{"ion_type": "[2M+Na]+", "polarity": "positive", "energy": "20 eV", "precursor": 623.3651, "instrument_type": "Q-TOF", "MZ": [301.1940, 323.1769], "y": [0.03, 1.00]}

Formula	C15H28N2O2S
